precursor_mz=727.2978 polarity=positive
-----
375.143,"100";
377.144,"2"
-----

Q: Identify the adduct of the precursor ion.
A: [2M+Na]+
Q: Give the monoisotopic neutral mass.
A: 352.1535
Q: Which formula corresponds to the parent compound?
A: C19H20N4O3
Q: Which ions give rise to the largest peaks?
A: 375.143 C19H20N4NaO3+
Q: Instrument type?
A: Bruker timsTOF Pro 2
Q: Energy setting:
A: 20 eV
Q: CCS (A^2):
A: 264.1
